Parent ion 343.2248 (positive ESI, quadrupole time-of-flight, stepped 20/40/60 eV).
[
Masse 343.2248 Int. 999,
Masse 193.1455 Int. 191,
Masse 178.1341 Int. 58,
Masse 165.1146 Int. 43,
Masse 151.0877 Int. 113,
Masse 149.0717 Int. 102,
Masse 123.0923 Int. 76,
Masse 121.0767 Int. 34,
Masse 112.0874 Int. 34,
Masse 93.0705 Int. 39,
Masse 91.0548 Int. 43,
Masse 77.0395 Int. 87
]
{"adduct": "[M+H]+", "formula": "C18H26N6O", "smiles": "c1(C(C)C)nc(C2CCCCN2C(=O)c2cc(C)nnc2CC)n[nH]1", "name": "3-ethyl-6-methyl-4-{2-[5-(propan-2-yl)-1H-1,2,4-triazol-3-yl]piperidine-1-carbonyl}pyridazine"}
